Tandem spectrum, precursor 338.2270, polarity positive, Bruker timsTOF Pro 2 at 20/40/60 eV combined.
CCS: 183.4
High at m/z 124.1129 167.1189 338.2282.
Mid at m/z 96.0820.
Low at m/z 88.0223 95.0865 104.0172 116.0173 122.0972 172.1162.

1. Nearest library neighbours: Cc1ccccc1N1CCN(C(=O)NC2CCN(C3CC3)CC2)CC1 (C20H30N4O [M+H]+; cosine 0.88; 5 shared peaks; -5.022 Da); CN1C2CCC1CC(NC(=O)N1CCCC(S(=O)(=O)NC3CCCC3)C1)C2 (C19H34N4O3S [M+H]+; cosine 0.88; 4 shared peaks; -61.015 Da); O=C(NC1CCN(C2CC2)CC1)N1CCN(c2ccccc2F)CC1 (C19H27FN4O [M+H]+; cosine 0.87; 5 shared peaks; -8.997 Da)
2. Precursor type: [M+H]+
3. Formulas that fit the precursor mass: C18H31N3OS (+2.8 ppm), C15H35N3OS2 (-7.2 ppm), C11H28FN9S (+7.4 ppm), C19H32NO2P (+7.9 ppm); 19 CHNOPSFCl formulas within 10 ppm
4. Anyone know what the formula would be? C18H31N3OS
5. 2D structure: O=C(NC1CCN2CCCC2C1)N1CCSC2(CCCCC2)C1
6. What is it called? N-(octahydroindolizin-7-yl)-1-thia-4-azaspiro[5.5]undecane-4-carboxamide
